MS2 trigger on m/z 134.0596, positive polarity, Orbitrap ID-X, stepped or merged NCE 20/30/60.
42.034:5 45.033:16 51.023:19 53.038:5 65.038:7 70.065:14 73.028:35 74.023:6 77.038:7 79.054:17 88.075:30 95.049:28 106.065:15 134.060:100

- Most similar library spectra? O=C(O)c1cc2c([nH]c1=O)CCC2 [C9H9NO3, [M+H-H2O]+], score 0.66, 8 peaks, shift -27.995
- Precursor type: [M+H-2H2O]+
- State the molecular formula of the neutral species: C8H11NO3
- Label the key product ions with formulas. 106.065 C7H8N+
- Which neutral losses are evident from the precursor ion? CO (carbon monoxide) to 106.065
- Into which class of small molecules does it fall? Pyridoxines
- NP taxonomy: Alkaloids; Nicotinic acid alkaloids; Pyridine alkaloids
- What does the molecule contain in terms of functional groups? alcohol; pyridine
- What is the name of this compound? pyridoxine
- Which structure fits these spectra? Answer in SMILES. Cc1ncc(CO)c(CO)c1O
- What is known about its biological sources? Homo sapiens, Escherichia coli
